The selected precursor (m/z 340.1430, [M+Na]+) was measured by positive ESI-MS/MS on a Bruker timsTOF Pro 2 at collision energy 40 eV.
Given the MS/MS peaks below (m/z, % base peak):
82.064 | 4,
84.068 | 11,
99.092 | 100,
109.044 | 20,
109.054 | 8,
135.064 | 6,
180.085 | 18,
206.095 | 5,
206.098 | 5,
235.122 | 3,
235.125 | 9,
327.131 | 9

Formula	C17H20FN3O2
Smiles	Cc1cc(CN2CCN(C(=O)Cc3ccc(F)cc3)CC2)no1
